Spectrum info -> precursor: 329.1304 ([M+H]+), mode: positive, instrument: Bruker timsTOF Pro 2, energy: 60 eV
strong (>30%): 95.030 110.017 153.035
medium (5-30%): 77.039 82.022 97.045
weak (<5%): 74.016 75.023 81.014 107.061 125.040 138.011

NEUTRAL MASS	328.1223
PRECURSOR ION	C18H18FN2O3+
FRAGMENTS	153.035 C8H6FO2+, 110.017 C6H3FO+, 97.045 C6H6F+, 95.030 C6H4F+, 77.039 C6H5+
DIAGNOSTIC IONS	77.039 = phenyl
FORMULA	C18H17FN2O3
RDBE	11
GROUPS	amide; methoxy; benzene ring; aryl fluoride
SMILES	c1cc(NC(=O)C2CC2)ccc1NC(=O)c1ccc(OC)cc1F
